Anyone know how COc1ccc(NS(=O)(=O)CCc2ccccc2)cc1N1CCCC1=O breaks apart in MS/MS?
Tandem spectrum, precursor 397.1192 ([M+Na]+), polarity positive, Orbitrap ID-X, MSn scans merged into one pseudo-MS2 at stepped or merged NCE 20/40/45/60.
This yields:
m/z = 135.0438 | h = 1.00; m/z = 51.0229 | h = 0.45 | annotation = C4H3+; m/z = 213.0635 | h = 0.35 | annotation = C10H10N2NaO2+; m/z = 77.0385 | h = 0.34 | annotation = C6H5+; m/z = 228.0869 | h = 0.30 | annotation = C11H13N2NaO2+; m/z = 397.1216 | h = 0.26; m/z = 95.0491 | h = 0.11; m/z = 105.0333 | h = 0.11 | annotation = C7H5O+
